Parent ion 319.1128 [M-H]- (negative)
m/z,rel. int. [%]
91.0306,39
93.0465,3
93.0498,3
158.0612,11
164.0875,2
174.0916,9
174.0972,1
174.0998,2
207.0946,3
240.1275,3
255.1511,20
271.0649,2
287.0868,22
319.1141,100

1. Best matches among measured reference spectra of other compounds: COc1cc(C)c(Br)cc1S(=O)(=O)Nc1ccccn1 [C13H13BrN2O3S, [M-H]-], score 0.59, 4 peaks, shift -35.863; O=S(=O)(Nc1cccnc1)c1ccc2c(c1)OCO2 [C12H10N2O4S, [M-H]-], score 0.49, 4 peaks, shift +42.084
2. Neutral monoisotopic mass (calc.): 320.1195
3. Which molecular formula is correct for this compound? C16H20N2O3S
4. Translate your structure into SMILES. N(c1ccccn1)S(=O)(=O)c1cc(C(C)(C)C)ccc1OC
5. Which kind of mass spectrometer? Bruker timsTOF Pro 2
6. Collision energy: stepped 20/40/60 eV
7. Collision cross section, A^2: 175.7
